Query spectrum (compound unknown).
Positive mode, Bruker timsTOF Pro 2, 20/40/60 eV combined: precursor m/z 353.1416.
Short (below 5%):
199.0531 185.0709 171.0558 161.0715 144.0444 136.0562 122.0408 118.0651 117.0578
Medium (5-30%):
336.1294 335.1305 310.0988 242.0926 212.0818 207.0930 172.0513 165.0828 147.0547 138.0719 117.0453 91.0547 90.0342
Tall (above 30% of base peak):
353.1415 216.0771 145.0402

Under [M+H]+, neutral M equals 353.1416 - 1.0073 = 352.1343 Da.
Formula: C19H17FN4O2, +2.2 ppm, RDBE 13 (one of 84 candidates at 10 ppm).
The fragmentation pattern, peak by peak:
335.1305 C19H16FN4O+, loss of water (H2O)
310.0988 C17H13FN3O2+, loss of C2H5N
242.0926 C13H12N3O2+, loss of C6H6FN
216.0771 C11H10N3O2+, loss of C8H8FN
207.0930 C11H12FN2O+, loss of C8H6N2O
165.0828 C9H10FN2+, loss of C10H8N2O2
145.0402 C8H5N2O+, loss of C11H13FN2O
138.0719 C8H9FN+, loss of C11H9N3O2
90.0342 C6H4N+, loss of C13H14FN3O2
Best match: c1(N2CCN(C(=O)c3nc4ccccc4c(=O)[nH]3)CC2)ccccc1F [C19H17FN4O2]
